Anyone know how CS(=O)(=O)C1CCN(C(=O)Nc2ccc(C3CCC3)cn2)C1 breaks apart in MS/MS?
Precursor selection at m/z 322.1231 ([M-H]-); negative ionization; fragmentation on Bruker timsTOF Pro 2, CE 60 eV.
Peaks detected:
INTERMEDIATE | 92.0508 [C6H6N-]
DOMINANT | 63.9634 [O2S-] / 78.9866 [CH3O2S-] / 119.0616 [C7H7N2-]
CCS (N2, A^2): 183.3
